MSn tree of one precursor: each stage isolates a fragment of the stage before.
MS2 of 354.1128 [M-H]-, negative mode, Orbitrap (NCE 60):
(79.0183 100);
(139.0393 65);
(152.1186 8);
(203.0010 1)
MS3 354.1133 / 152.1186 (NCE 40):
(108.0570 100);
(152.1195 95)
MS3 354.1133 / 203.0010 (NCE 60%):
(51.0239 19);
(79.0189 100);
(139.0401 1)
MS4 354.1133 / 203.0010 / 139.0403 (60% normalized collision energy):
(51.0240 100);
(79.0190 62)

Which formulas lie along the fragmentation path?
C15H20N3O5S-, minus C7H6O5S gives C8H14N3-
C15H20N3O5S-, minus C8H13N3 gives C7H7O5S-, minus O2S gives C7H7O3-
What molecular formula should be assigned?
C15H21N3O5S
Assigned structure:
CCCC(C)c1cc(NS(=O)(=O)c2cc(C(=O)OC)oc2C)n[nH]1
